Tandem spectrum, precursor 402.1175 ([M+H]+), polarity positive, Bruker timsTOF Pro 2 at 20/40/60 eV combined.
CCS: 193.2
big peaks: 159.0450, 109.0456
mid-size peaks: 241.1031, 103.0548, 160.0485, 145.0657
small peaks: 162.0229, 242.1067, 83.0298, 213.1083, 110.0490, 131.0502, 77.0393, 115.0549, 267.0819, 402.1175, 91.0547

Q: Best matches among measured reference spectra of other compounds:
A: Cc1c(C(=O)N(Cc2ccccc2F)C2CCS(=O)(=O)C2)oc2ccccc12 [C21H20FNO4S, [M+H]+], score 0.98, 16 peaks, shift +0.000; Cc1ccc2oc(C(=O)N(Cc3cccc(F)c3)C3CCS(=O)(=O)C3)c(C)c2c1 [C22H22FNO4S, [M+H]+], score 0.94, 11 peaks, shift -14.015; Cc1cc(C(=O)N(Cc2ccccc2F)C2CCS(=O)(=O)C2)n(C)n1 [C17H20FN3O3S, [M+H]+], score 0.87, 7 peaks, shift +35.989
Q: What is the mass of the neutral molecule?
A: 401.1097
Q: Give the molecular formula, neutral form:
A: C21H20FNO4S
Q: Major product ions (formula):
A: 109.0456 C7H6F+
Q: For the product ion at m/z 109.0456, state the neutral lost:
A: C14H15NO4S
Q: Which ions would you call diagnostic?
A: 109.0456 = fluorobenzyl
Q: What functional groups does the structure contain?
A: amide, sulfone, benzene ring, furan, aryl fluoride
Q: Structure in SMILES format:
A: Cc1c(C(=O)N(Cc2cccc(F)c2)C2CCS(=O)(=O)C2)oc2ccccc12
